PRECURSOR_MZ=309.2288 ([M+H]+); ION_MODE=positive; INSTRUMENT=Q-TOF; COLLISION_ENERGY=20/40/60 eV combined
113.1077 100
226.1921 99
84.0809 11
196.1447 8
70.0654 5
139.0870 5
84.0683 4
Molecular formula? C16H28N4O2. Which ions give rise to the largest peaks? 226.1921 C12H24N3O+; 196.1447 C10H18N3O+; 139.0870 C7H11N2O+; 113.1077 C6H13N2+; 84.0809 C5H10N+; 84.0683 C4H8N2+; 70.0654 C4H8N+. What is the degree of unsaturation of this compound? 5. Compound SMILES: C=CCNC(=O)N1CCN(C(C)C(=O)NC2CCCC2)CC1.
